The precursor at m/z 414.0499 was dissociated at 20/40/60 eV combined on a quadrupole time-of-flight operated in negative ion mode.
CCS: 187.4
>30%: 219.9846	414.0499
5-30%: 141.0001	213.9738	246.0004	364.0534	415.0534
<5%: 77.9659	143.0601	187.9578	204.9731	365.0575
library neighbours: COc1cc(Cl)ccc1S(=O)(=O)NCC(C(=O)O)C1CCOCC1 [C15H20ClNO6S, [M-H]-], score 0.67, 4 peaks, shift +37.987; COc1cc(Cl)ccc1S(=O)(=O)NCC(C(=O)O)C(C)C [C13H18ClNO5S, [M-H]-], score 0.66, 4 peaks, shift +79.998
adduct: [M-H]-
formula: C17H16ClF2N3O3S
fragments: 364.0534 C16H15ClN3O3S-, 219.9846 C7H7ClNO3S-, 213.9738 C8H5ClNO2S-, 204.9731 C7H6ClO3S-, 187.9578 C6H3ClNO2S-
smiles: COc1cc(Cl)ccc1S(=O)(=O)NC(C)c1nc2ccccc2n1C(F)F
